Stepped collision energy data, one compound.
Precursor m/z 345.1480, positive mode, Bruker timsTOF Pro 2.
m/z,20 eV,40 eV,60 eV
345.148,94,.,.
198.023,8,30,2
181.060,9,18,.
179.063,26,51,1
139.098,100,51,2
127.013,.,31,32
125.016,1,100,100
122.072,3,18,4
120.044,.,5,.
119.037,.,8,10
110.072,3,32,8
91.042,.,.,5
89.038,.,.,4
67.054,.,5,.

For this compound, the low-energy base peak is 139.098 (C6H11N4+) and the high-energy base peak is 125.016 (C7H6Cl+).
- What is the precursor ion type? [M+H]+
- What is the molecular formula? C18H21ClN4O
- Candidate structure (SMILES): O=C(NCc1nncn1C1CC1)C1(c2ccc(Cl)cc2)CCCC1
